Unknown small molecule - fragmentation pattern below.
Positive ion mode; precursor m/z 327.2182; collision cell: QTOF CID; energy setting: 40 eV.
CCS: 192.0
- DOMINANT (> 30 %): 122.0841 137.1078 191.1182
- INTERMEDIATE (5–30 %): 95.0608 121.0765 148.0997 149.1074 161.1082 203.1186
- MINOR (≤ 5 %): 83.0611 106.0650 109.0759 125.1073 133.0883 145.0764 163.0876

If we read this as [M+H]+, the neutral should be 327.2182 - 1.0073 = 326.2109 Da.
Candidates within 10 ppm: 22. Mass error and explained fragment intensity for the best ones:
C19H26N4O +0.8 ppm, 100%
C16H27FN4O2 -2.7 ppm, 90%
C12H23FN10 +5.5 ppm, 90%
C19H26N4O explains m/z 163.0876 as C9H11N2O+, a fragment for which C12H23FN10 has no subformula.
Record: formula C19H26N4O; mass accuracy +0.8 ppm; RDBE 9; chosen by fragment support.
Annotated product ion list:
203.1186 C12H15N2O+, loss of C7H12N2
191.1182 C11H15N2O+, loss of C8H12N2
149.1074 C9H13N2+, loss of C10H14N2O
137.1078 C8H13N2+, loss of C11H14N2O
122.0841 C7H10N2+, loss of C12H17N2O
Assigned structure CC(=O)N1CCCc2cc(NCc3c[nH]nc3C(C)(C)C)ccc21; molecular formula C19H26N4O.
